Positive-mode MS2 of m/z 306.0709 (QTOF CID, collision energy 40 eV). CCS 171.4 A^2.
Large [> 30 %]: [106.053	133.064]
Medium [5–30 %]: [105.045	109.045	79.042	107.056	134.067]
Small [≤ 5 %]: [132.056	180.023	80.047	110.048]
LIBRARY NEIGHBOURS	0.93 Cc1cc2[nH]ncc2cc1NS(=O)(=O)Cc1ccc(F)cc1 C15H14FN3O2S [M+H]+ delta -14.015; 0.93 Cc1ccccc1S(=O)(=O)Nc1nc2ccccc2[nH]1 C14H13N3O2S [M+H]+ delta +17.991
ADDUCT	[M+H]+
FORMULA	C14H12FN3O2S
PRECURSOR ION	C14H13FN3O2S+
FRAGMENTS	132.056 C7H6N3+, 109.045 C7H6F+
DIAGNOSTIC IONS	109.045 = fluorobenzyl
NAME	1-(2-fluorophenyl)-N-(1H-indazol-5-yl)methanesulfonamide
SMILES	O=S(=O)(Cc1ccccc1F)Nc1ccc2[nH]ncc2c1
